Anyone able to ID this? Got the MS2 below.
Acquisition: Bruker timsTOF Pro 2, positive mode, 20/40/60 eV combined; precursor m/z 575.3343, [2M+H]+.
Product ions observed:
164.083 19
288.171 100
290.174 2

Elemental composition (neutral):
C16H21N3O2
Name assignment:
N-(3-methyl-2-oxo-2,3-dihydro-1H-1,3-benzodiazol-5-yl)cycloheptanecarboxamide
Resolved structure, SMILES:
n1(C)c(=O)[nH]c2ccc(NC(=O)C3CCCCCC3)cc21
